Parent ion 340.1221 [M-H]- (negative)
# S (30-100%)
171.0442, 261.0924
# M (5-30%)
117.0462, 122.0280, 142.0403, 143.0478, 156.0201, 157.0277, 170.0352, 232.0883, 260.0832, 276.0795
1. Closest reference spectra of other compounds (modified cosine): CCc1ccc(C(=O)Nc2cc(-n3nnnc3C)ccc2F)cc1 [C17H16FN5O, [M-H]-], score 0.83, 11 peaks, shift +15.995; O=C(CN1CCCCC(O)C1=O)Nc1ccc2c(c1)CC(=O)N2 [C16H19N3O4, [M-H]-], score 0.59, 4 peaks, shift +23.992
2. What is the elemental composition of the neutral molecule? C17H16FN5O2
3. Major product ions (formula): 142.0403 C8H4N3-
4. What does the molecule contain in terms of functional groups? amide; methoxy; benzene ring; aryl fluoride
5. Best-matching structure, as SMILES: COCc1cccc(C(=O)Nc2cc(-n3nnnc3C)ccc2F)c1
6. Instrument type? Bruker timsTOF Pro 2
7. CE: 60 eV
8. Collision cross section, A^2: 184.6
